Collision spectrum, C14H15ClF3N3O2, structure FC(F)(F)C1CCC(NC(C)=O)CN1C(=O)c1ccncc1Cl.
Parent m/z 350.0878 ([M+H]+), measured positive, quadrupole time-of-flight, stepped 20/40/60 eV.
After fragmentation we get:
76.0189 : 4 | 84.9847 : 16 | 111.9955 : 48 | 115.0359 : 2 (C6H5F2+) | 139.9904 : 100 | 152.0687 : 27 (C6H9F3N+) | 291.0516 : 14 (C12H11ClF3N2O+) | 308.0779 : 11 (C12H14ClF3N3O+) | 309.0719 : 3 | 350.0889 : 70 (C14H16ClF3N3O2+)
